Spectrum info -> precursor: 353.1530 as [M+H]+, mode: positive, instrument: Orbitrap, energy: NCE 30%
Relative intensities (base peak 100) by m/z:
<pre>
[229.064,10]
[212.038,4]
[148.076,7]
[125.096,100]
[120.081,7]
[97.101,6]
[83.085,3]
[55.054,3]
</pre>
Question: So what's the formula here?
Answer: C17H24N2O4S
Question: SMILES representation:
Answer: CC1(C)C(C(=O)NS(=O)(=O)c2ccc(C(=O)N(C)C)cc2)C1(C)C
